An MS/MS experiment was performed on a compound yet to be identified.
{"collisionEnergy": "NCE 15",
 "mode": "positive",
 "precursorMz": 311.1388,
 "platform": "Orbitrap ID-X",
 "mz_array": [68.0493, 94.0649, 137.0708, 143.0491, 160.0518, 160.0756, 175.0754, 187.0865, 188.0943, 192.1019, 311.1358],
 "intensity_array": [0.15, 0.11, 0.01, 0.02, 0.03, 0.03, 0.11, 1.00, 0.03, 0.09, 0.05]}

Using [M+H]+, the arithmetic 311.1388 - 1.0073 gives 310.1315 Da for M.
21 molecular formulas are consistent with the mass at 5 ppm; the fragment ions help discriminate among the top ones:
C8H16F2N8O3 +0.6 ppm, 100%
C18H18N2O3 -0.7 ppm, 100%
C12H19N6O2P +2.6 ppm, 100%
Tie-break: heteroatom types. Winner C18H18N2O3 (-0.7 ppm, RDBE 11); runner-up C8H16F2N8O3 needs more element kinds.
Proposed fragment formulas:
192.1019 C11H14NO2+, loss of C7H5NO
188.0943 C11H12N2O+, loss of C7H7O2
187.0865 C11H11N2O+, loss of C7H8O2
175.0754 C11H11O2+, loss of C7H8N2O
94.0649 C6H8N+, loss of C12H11NO3
68.0493 C4H6N+, loss of C14H13NO3
Fragmentation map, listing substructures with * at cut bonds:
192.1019 *NCC#CCOc1ccccc1OC
188.0943 *CC#CCNC(=O)Nc1ccccc1
187.0865 *CC#CCNC(=O)Nc1ccccc1
175.0754 *CC#CCOc1ccccc1OC
With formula C18H18N2O3, the structure that explains the spectrum is COc1ccccc1OCC#CCNC(=O)Nc1ccccc1.
